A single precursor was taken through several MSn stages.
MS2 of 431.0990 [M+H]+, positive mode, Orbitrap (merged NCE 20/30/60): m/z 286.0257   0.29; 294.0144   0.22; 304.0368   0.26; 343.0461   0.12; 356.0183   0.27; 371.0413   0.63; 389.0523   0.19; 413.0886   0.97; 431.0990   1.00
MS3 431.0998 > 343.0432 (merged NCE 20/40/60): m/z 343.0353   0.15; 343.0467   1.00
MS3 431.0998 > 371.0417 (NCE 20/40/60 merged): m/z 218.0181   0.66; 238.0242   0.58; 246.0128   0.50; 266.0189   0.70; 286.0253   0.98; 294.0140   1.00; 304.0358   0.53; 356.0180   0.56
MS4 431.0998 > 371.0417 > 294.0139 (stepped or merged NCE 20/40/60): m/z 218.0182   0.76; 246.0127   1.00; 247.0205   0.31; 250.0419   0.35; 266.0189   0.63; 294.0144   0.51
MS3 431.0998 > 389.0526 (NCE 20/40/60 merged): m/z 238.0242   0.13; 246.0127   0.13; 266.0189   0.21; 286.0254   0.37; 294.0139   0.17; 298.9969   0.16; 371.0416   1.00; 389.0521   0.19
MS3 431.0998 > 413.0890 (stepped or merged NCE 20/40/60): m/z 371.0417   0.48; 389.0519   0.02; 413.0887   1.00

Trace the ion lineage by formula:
C17H18F3N4O4S+ -(C3H8O)-> C14H10F3N4O3S+
C17H18F3N4O4S+ -(C3H6)-> C14H12F3N4O4S+
C17H18F3N4O4S+ -(H2O)-> C17H16F3N4O3S+
Formula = C17H17F3N4O4S
Smiles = Cc1[nH]nc(C(F)(F)F)c1Cc1sc2c(c1C(=O)O)c(=O)n(C)c(=O)n2C(C)C
